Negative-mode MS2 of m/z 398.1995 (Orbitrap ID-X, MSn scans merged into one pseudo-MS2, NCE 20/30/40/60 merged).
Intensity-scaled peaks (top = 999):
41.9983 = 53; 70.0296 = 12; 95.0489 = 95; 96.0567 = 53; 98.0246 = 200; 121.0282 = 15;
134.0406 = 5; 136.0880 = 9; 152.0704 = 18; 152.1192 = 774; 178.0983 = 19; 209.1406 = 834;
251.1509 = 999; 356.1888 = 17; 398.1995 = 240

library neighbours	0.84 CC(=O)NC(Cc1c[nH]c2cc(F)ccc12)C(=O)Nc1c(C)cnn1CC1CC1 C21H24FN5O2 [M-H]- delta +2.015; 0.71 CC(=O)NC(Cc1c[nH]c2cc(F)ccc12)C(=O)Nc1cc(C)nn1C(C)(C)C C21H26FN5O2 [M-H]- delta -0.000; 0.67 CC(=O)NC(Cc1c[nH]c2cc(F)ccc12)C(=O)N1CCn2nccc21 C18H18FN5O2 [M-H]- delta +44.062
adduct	[M-H]-
candidate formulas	C21H26FN5O2 (-0.7 ppm), C12H28F2N9O2P (-1.0 ppm), C18H32F3NO3S (+3.2 ppm); 31 CHNOPSFCl formulas within 5 ppm
formula	C21H26FN5O2
precursor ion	C21H25FN5O2-
fragments	251.1509 C12H19N4O2-, 209.1406 C10H17N4O-, 152.1192 C8H14N3-, 98.0246 C4H4NO2-, 95.0489 C4H5N3-
smiles	c1cc(F)cc2[nH]cc(CC(NC(C)=O)C(=O)Nc3cc(CC(C)(C)C)[nH]n3)c12
name	N-[3-(2,2-dimethylpropyl)-1H-pyrazol-5-yl]-2-acetamido-3-(6-fluoro-1H-indol-3-yl)propanamide
